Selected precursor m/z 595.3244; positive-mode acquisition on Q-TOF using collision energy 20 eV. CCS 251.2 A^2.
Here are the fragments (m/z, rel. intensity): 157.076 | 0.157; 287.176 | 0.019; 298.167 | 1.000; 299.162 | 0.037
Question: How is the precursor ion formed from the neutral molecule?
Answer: [2M+H]+
Question: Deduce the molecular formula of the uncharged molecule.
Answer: C16H19N5O
Question: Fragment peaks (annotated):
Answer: 298.167 C16H20N5O+; 157.076 C10H9N2+
Question: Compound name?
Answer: 5-(2-methylpropyl)-N-[(1-phenyl-1H-pyrazol-4-yl)methyl]-1,3,4-oxadiazol-2-amine
Question: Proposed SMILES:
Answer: CC(C)Cc1nnc(NCc2cnn(-c3ccccc3)c2)o1
